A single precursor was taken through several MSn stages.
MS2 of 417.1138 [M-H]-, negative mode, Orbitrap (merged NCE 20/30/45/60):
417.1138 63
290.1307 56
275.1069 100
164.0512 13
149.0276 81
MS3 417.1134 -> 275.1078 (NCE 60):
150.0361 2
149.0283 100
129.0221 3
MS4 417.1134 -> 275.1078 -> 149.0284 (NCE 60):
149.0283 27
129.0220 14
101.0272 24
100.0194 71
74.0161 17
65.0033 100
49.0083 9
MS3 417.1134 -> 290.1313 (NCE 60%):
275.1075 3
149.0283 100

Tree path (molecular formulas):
C20H19ClFN4O3- -(C5H2ClNO)-> C15H17FN3O2-
Q: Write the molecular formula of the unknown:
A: C20H20ClFN4O3
Q: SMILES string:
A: COc1ccc(F)c2[nH]c(C(=O)NC3CCN(C(=O)c4cc(Cl)c[nH]4)CC3)cc12
